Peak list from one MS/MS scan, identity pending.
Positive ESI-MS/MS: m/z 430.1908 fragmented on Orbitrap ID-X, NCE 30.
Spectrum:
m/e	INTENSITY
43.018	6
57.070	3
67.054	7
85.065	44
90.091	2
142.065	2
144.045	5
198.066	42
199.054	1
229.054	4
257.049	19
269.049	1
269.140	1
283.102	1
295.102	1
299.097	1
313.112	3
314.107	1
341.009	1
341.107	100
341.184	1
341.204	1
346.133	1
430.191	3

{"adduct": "[M+H]+", "formula": "C21H27N5O3S", "groups": "amide; methoxy; thioether; benzene ring; indole", "smiles": "c1[nH]c2ccccc2c1-c1nnc(SCC(=O)NCCCOC)n1CC1CCCO1"}
